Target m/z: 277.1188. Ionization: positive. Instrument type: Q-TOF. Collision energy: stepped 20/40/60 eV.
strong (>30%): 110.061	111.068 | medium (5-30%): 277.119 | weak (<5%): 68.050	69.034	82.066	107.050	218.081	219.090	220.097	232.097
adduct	[M+H]+
neutral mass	276.1110
precursor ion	C14H17N2O4+
fragments	232.097 C13H14NO3+, 111.068 C6H9NO+, 110.061 C6H8NO+, 68.050 C4H6N+
neutral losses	CH3NO (formamide (or NH3 + CO)) to 232.097
formula	C14H16N2O4
rdbe	8
groups	amide, benzene ring
smiles	Cc1nc(COc2ccc(OCC(N)=O)cc2)oc1C
